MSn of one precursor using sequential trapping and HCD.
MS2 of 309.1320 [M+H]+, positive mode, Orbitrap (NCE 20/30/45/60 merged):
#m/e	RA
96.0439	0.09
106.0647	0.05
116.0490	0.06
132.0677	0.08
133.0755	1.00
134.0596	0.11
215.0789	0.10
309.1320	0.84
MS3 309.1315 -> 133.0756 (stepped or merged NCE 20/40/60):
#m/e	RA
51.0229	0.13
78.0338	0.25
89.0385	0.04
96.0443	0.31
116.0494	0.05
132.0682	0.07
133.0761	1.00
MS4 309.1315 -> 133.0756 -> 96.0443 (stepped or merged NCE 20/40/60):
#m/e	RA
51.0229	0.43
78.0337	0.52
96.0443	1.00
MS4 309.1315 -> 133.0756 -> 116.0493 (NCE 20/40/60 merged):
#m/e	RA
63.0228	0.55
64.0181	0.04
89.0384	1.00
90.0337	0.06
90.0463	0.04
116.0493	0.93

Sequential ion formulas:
C15H16F3N4+ -(C7H7F3N2)-> C8H9N2+ -(H3N)-> C8H6N+
1. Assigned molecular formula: C15H15F3N4
2. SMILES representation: CN(c1ccc(C(F)(F)F)cn1)C1CN(c2ccccn2)C1
